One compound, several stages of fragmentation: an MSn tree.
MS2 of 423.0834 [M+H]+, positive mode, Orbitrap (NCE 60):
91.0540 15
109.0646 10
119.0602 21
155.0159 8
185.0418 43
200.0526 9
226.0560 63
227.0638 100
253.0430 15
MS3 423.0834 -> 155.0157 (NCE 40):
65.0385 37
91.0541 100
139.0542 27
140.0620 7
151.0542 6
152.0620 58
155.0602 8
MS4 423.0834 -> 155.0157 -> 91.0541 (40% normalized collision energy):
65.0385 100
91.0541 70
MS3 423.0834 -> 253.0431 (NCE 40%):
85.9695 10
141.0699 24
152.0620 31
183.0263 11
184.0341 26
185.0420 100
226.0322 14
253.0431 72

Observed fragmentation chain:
C22H19N2O3S2+ -(C15H12N2OS)-> C7H7O2S+ -(O2S)-> C7H7+
C22H19N2O3S2+ -(C8H10O2S)-> C14H9N2OS+
Formula: C22H18N2O3S2
Smiles: c1cc2ccccc2cc1-c1csc(NC(=O)CS(=O)(=O)c2ccc(C)cc2)n1
